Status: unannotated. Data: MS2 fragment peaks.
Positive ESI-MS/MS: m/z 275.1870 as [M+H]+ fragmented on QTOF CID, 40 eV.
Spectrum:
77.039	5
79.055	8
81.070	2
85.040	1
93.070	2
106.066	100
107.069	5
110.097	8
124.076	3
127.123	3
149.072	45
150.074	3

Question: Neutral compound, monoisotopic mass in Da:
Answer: 274.1794
Question: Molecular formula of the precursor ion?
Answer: C15H23N4O+
Question: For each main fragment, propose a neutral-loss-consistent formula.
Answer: 149.072 C8H9N2O+; 106.066 C7H8N+; 79.055 C6H7+
Question: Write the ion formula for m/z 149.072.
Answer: C8H9N2O+
Question: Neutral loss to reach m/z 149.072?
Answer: C7H14N2
Question: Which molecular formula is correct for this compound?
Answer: C15H22N4O
Question: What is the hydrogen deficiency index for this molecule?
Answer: 7
Question: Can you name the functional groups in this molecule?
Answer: primary amine, urea, pyridine, pyrrolidine
Question: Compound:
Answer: 8-amino-N-[(6-methylpyridin-2-yl)methyl]-6-azaspiro[3.4]octane-6-carboxamide
Question: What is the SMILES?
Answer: Cc1cccc(CNC(=O)N2CC(N)C3(CCC3)C2)n1
